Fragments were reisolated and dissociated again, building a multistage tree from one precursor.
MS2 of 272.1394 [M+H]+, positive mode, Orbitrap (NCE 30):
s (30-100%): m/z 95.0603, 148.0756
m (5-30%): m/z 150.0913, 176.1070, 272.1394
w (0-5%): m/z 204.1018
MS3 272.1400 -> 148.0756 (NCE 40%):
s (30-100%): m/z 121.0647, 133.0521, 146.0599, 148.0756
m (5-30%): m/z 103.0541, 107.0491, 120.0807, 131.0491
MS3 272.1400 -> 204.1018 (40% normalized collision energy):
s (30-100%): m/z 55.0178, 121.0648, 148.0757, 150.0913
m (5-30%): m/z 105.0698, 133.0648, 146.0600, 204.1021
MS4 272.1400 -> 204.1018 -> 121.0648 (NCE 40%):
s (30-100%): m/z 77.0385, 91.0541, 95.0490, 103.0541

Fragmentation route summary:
C15H18N3O2+ -(C6H8N2O)-> C9H10NO+
C15H18N3O2+ -(C3H4N2)-> C12H14NO2+ -(C4H5NO)-> C8H9O+
formula: C15H17N3O2
smiles: n1(C(C)C(=O)N2CCc3ccc(O)cc3C2)cccn1
